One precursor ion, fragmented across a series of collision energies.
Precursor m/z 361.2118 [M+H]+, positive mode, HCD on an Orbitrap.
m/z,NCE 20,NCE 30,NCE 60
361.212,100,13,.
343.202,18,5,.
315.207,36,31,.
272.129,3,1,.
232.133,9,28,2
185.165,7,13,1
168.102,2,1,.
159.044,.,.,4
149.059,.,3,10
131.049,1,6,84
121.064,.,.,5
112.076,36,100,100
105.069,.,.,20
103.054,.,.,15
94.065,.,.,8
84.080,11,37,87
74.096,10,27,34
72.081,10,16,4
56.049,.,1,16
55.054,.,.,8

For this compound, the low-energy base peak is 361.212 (C20H29N2O4+) and the high-energy base peak is 112.076 (C6H10NO+).
{"fragments": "343.202 C20H27N2O3+; 315.207 C19H27N2O2+; 232.133 C14H18NO2+; 185.165 C10H21N2O+; 131.049 C9H7O+; 112.076 C6H10NO+; 105.069 C8H9+; 103.054 C8H7+", "formula": "C20H28N2O4", "smiles": "CC(C)N(C)C(=O)C1CCN(C(=O)CCc2ccc(C(=O)O)cc2)CC1"}
